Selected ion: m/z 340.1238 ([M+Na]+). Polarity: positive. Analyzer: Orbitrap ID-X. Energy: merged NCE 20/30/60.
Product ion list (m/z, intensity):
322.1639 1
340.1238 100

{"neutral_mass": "317.1351", "formula": "C14H18F3N3O2"}
